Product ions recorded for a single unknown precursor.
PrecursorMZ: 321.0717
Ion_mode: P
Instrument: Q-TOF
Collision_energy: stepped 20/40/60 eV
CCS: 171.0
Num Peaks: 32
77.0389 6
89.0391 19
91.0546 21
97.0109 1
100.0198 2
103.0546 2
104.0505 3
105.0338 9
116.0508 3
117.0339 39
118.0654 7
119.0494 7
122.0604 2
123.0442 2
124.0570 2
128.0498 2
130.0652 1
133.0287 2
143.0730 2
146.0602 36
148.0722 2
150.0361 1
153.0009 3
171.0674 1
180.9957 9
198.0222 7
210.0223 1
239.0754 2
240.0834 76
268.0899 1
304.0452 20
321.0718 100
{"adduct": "[M+H]+", "formula": "C12H14F2N2O4S", "smiles": "Cc1c(C(=O)N2CC(O)(C(F)F)C2)cccc1S(N)(=O)=O"}
